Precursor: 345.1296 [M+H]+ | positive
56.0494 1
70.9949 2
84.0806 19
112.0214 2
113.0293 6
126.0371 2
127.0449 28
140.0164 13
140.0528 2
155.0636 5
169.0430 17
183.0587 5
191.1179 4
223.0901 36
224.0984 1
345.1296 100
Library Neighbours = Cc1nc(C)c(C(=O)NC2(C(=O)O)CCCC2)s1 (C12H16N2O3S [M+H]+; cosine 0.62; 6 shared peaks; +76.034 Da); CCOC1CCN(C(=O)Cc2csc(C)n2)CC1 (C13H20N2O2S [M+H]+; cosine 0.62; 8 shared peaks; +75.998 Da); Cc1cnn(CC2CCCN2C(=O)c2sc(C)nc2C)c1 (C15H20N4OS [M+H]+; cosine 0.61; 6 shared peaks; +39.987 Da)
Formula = C15H24N2O3S2
Diagnostic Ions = 84.0806 = tetrahydropyridinium (piperidine type)
Groups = amide; sulfone; piperidine; thiazole
Smiles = Cc1nc(C)c(C(=O)N2CCC(S(=O)(=O)CC(C)C)CC2)s1
Instrument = Orbitrap ID-X
Collision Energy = stepped or merged NCE 20/45/60
